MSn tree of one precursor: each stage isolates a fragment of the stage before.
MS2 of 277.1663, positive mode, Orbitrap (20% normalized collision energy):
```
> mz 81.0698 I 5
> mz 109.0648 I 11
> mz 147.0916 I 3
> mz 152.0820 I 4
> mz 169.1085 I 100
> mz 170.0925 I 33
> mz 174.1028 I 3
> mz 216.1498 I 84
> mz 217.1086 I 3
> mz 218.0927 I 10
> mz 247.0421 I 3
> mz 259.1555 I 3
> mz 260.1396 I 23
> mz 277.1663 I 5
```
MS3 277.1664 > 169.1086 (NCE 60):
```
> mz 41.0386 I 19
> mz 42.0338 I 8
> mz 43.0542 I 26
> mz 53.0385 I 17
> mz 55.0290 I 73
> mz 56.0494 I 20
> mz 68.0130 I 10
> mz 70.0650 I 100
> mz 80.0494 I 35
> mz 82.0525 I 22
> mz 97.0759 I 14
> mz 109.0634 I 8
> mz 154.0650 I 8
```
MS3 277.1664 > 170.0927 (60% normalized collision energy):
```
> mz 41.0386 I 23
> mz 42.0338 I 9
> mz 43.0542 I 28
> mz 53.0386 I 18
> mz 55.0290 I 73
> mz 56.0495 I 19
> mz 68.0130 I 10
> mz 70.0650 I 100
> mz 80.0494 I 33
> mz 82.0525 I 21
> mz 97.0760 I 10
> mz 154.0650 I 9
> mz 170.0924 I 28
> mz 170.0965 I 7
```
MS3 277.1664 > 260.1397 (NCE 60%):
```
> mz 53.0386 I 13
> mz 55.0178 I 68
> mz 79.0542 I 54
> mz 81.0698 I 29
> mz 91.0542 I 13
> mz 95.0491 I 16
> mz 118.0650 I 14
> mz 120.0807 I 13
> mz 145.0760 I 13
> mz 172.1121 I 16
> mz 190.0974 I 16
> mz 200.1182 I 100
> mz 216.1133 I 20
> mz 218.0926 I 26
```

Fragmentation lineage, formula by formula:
C14H21N4O2+ -(C7H8O)-> C7H13N4O+
C14H21N4O2+ -(H3N)-> C14H18N3O2+
- Precursor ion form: [M+H]+
- What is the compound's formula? C14H20N4O2
- Proposed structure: CC#CCCCC(=O)Nc1c(C(N)=O)n[nH]c1C(C)C
